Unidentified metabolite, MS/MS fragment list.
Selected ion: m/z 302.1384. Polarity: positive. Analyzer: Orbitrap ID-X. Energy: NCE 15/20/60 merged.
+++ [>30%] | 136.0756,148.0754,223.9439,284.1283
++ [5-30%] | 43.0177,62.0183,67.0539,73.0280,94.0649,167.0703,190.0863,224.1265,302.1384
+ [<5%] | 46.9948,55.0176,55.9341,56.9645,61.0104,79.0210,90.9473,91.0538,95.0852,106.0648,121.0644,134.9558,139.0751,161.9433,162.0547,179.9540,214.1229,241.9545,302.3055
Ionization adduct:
[M+H]+
Molecular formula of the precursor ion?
C17H20NO4+
Q: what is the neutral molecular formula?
C17H19NO4
double_bond_equivalents:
9
Predicted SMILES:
CC(=O)c1cccc(NC(=O)C2C3CCC(C3)C2C(=O)O)c1
